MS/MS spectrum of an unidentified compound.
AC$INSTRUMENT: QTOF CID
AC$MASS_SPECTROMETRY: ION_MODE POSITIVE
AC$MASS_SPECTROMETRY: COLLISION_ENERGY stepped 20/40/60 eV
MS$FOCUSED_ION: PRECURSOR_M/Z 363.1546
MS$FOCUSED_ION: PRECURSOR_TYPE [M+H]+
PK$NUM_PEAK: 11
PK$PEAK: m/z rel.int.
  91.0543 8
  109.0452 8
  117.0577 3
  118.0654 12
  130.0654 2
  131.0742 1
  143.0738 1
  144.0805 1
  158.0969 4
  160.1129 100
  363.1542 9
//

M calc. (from [M+H]+): 363.1546 - 1.0073 = 362.1473 Da
Formula: C19H23FN2O2S, +2.5 ppm, RDBE 9 (one of 93 candidates at 10 ppm).
Taking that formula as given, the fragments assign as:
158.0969 C11H12N+, loss of C8H12FNO2S
118.0654 C8H8N+, loss of C11H16FNO2S
109.0452 C7H6F+, loss of C12H18N2O2S; fluorobenzyl
91.0543 C7H7+, loss of C12H17FN2O2S; benzyl/tropylium
Candidate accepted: CN(Cc1ccccc1N1CCCC1)S(=O)(=O)Cc1ccc(F)cc1, C19H23FN2O2S.
